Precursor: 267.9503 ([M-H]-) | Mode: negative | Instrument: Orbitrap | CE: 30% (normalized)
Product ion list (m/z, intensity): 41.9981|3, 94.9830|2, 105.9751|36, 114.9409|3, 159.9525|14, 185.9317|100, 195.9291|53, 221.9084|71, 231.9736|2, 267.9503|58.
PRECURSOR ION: C7H7ClNO4S2-
FRAGMENTS: 221.9084 C5HClNO3S2-, 195.9291 C4H3ClNO2S2-, 185.9317 C5NO3S2-, 159.9525 C4H2NO2S2-, 114.9409 C4ClS-
NEUTRAL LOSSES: C2H6O (ethanol) to 221.9084
DIAGNOSTIC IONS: 41.9981 = cyanate
FORMULA: C7H8ClNO4S2
RDBE: 4
SMILES: O=C(NS(=O)(=O)c1ccc(Cl)s1)OCC
